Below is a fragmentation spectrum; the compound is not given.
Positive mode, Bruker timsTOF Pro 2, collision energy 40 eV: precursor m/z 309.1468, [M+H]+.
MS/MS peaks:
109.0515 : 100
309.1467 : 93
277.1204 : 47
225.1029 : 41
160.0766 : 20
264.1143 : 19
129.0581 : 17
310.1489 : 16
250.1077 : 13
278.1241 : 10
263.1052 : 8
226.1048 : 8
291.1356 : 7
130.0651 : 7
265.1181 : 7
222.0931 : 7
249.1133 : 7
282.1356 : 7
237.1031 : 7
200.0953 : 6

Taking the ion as [M+H]+, the neutral mass is 309.1468 - 1.0073 = 308.1395 Da.
Tolerance 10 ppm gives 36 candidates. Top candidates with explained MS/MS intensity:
C13H17FN6O2 -0.6 ppm, 83%
C8H18ClFN10 +2.2 ppm, 67%
C14H21N4O2P -2.2 ppm, 71%
C16H16N6O +3.1 ppm, 88%
Formula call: C16H16N6O | +3.1 ppm | RDBE 12
Subformula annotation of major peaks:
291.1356 C16H15N6+, loss of water (H2O)
277.1204 C15H13N6+, loss of CH4O
263.1052 C14H11N6+, loss of C2H6O
160.0766 C10H10NO+, loss of C6H7N5
129.0581 C9H7N+, loss of C7H10N5O
Structural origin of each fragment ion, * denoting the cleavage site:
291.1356 *CCn1ccc2cc(Nc3cc(C)nc4ncnn34)ccc21
277.1204 *Cn1ccc2cc(Nc3cc(C)nc4ncnn34)ccc21
263.1052 *n1ccc2cc(Nc3cc(C)nc4ncnn34)ccc21
160.0766 *c1ccc2c(ccn2CCO)c1
Final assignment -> 2-[5-({5-methyl-[1,2,4]triazolo[1,5-a]pyrimidin-7-yl}amino)-1H-indol-1-yl]ethan-1-ol, C16H16N6O, Cc1cc(Nc2ccc3c(ccn3CCO)c2)n2ncnc2n1
